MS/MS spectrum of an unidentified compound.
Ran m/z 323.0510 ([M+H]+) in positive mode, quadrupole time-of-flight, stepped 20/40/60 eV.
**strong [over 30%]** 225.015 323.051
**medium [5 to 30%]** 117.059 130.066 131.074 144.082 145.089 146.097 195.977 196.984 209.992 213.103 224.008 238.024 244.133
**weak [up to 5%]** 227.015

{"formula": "C13H15BrN4O", "groups": "aniline nitrogen, benzene ring, aryl bromide", "smiles": "O=c1nc(CN2CCCCc3cc(Br)ccc32)[nH][nH]1"}
